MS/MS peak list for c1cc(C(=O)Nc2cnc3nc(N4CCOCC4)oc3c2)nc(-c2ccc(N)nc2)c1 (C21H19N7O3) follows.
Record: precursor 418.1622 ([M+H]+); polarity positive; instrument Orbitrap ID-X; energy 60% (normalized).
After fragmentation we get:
abundant (30-100%): 172.087 [C10H10N3+], 247.083 [C11H11N4O3+]. less abundant (5-30%): 145.076, 155.060 [C10H7N2+], 170.071 [C10H8N3+], 203.057 [C9H7N4O2+]. low abundance (0-5%): 130.065, 132.068, 176.046 [C8H6N3O2+].
